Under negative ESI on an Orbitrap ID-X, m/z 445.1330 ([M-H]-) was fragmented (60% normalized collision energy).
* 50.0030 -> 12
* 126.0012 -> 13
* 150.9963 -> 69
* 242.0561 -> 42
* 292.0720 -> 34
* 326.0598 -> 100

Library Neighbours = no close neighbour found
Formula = C24H22N4O3S
Fragments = 326.0598 C16H12N3O3S-; 150.9963 C6H3N2OS-; 50.0030 C3N-
Smiles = O=C(Nc1nc2c(s1)CN(Cc1ccccc1)CC2)c1cccc(N2C(=O)CCC2=O)c1
